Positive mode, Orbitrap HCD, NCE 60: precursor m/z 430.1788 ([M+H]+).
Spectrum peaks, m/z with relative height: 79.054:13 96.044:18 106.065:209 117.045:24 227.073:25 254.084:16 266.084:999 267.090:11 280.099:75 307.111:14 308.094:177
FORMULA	C23H20FN7O
NAME	3-[9-(4-FLUOROPHENYL)PYRAZOLO[1,5-A][1,2,4]TRIAZOLO[3,4-C]PYRAZIN-3-YL]-N-[2-(3-PYRIDINYL)ETHYL]PROPANAMIDE
SMILES	O=C(CCc1nnc2c3cc(-c4ccc(F)cc4)nn3ccn12)NCCc1cccnc1
